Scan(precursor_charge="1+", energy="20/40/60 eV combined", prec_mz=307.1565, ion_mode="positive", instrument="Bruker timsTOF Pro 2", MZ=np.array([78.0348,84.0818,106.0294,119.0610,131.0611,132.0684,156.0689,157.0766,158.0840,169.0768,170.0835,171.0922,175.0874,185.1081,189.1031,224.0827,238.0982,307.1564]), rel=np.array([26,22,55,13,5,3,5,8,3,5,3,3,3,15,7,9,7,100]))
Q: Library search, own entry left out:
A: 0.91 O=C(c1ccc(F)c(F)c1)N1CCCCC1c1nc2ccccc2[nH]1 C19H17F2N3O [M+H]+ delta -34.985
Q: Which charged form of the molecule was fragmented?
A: [M+H]+
Q: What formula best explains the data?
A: C18H18N4O
Q: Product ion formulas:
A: 106.0294 C6H4NO+; 84.0818 C5H10N+; 78.0348 C5H4N+
Q: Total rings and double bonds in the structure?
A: 12
Q: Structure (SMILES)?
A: O=C(c1ccncc1)N1CCCCC1c1nc2ccccc2[nH]1
